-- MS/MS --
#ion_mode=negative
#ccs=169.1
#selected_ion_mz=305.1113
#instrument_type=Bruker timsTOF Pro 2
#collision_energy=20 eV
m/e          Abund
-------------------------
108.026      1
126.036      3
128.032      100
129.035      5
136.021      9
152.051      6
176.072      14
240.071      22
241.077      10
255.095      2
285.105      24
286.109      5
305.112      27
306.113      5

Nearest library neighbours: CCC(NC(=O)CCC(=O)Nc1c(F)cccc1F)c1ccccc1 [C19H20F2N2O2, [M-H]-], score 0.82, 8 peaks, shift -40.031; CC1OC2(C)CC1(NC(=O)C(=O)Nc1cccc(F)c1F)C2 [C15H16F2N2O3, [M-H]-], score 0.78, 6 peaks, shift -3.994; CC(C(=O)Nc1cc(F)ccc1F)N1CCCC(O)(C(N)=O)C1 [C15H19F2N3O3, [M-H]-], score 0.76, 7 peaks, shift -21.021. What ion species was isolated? [M-H]-. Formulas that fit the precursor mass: C9H16F2N8S (-0.3 ppm), C16H16F2N2O2 (+1.9 ppm), C19H15FN2O (+5.7 ppm), C12H23N2O3PS (+6.1 ppm), C13H20F2N2O2S (-9.1 ppm); 41 CHNOPSFCl formulas within 10 ppm. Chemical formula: C16H16F2N2O2. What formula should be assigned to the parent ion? C16H15F2N2O2-. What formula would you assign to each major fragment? 285.105 C16H14FN2O2-, 240.071 C14H9FN2O-, 128.032 C6H4F2N-. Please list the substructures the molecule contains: amide; alcohol; aniline nitrogen; benzene ring; aryl fluoride. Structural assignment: c1ccccc1N(CCO)CC(=O)Nc1ccc(F)cc1F.
